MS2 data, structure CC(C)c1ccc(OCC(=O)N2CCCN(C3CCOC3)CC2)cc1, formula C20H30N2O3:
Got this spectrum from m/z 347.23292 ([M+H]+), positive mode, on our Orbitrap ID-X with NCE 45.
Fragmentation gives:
strong (>30%): 58.06483 [C3H8N+] 99.06748 [C5H9NO+] 100.07532 [C5H10NO+] 126.09094 [C7H12NO+] 149.09576 [C10H13O+] 171.14897 [C9H19N2O+] 234.14889 [C14H20NO2+] 248.09459
medium (5-30%): 71.04876 [C4H7O+] 72.08047 [C4H10N+] 84.08033 [C5H10N+] 114.09097 [C6H12NO+] 128.10658 [C7H14NO+] 169.13344 [C9H17N2O+] 205.05234 246.14913 [C15H20NO2+] 304.19147 [C18H26NO3+] 347.23337 [C20H31N2O3+]
